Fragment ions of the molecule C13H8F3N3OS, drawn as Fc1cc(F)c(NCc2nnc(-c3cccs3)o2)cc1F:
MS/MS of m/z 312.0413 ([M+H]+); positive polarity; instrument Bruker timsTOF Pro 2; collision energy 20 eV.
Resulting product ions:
Product m/z: 109.0108; 110.0054; 110.9899; 153.0121; 155.0087; 160.0373; 165.0121; 312.0405
Abund: 10; 2; 9; 100; 7; 46; 34; 14
